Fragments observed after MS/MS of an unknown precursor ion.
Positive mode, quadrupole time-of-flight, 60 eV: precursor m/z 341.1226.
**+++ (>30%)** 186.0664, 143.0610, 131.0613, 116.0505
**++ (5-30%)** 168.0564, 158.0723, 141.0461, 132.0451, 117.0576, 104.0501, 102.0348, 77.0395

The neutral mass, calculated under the [M+H]+ assumption, is 341.1226 - 1.0073 = 340.1153 Da.
10 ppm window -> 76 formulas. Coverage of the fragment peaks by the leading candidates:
C8H15F3N10S -0.2 ppm, 100%
C15H15F3N4O2 +1.8 ppm, 100%
C13H12N10O2 +2.5 ppm, 100%
C17H16N4O4 -5.4 ppm, 100%
Coverage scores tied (C15H15F3N4O2, C13H12N10O2); formula set to C15H15F3N4O2 (+1.8 ppm, RDBE 9).
Fragment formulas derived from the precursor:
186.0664 C10H8N3O+, loss of C5H8F3NO
116.0505 C5H7FNO+, loss of C10H9F2N3O
Pieces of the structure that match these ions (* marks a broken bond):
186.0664 *C(=O)Nc1cnn(-c2ccccc2)c1
Assigned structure c1cccc(-n2cc(NC(=O)N3CC(OC)(C(F)(F)F)C3)cn2)c1; molecular formula C15H15F3N4O2.
